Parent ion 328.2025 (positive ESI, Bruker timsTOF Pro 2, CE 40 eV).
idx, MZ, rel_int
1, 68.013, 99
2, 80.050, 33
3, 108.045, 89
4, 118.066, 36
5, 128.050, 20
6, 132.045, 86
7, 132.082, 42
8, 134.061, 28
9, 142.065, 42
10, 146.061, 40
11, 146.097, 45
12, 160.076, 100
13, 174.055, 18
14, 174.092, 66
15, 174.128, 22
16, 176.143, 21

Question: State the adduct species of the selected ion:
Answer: [M+H]+
Question: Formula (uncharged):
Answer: C19H25N3O2
Question: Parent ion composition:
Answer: C19H26N3O2+
Question: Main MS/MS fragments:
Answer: 132.045 C8H6NO+; 108.045 C6H6NO+; 68.013 C3H2NO+
Question: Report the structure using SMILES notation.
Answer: c12ccccc1N(C(=O)c1cc(C(C)(C)N)no1)CC2(CC)CC
